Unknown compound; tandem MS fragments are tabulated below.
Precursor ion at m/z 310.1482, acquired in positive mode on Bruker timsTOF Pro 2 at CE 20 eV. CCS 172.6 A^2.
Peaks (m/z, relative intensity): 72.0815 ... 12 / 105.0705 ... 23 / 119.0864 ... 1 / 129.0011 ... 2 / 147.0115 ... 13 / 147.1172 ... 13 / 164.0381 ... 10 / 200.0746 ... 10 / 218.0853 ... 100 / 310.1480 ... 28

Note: [M+H]+ assumed; M = 310.1482 - 1.0073 = 309.1409 Da.
Mass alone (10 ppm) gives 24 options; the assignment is C16H23NO3S, error +3.4 ppm, RDBE 6.
Main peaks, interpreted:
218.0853 C9H16NO3S+, loss of C7H8
200.0746 C9H14NO2S+, loss of C7H10O
164.0381 C5H10NO3S+, loss of C11H14
147.1172 C11H15+, loss of C5H9NO3S
147.0115 C5H7O3S+, loss of C11H17N
72.0815 C4H10N+, loss of C12H14O3S
Assigned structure Cc1ccccc1C(C)(C)CNC(=O)C1CCS(=O)(=O)C1; molecular formula C16H23NO3S.
